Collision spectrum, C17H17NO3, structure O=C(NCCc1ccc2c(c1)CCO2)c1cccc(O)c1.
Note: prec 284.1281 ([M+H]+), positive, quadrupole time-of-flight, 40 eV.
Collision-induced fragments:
{"x": [91.055, 93.035, 107.050, 117.071, 119.087, 121.030, 127.055, 128.063, 129.071, 132.058, 147.082], "I": [235, 312, 156, 62, 184, 538, 35, 98, 82, 115, 999]}
Ion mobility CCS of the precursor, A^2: 237.3
